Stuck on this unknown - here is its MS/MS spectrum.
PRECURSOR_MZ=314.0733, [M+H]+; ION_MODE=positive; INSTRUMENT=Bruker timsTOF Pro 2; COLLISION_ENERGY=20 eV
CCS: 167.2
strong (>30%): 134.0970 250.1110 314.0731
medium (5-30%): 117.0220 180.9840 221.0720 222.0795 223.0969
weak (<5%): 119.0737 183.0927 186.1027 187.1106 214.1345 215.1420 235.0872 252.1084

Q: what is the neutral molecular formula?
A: C13H16ClN3O2S
Q: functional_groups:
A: aniline nitrogen; sulfonamide; benzene ring; pyrazole; aryl chloride
Q: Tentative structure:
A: CCc1cccc(C)c1NS(=O)(=O)c1c(Cl)cnn1C
